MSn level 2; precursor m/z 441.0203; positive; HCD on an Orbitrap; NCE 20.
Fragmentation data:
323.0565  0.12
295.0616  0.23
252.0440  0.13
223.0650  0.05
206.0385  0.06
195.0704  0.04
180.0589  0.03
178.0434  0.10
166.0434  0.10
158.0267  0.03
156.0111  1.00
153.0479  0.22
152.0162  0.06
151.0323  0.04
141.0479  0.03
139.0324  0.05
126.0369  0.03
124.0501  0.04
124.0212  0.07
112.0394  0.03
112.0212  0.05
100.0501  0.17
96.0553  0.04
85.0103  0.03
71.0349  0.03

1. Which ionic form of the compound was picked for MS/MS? [M+H]+
2. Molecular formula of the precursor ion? C13H13N8O4S3+
3. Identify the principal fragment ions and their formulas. 156.0111 C6H6NO2S+, 152.0162 C7H6NOS+, 112.0212 C5H6NS+, 85.0103 C4H5S+, 71.0349 CH3N4+
4. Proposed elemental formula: C13H12N8O4S3
5. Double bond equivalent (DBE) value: 12
6. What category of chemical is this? Beta lactams
7. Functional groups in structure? carboxylic acid; amide; lactam; thioether
8. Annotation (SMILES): O=C(Cn1cnnn1)NC1C(=O)N2C(C(=O)O)=C(CSc3nncs3)CSC12
9. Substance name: Ceftezole
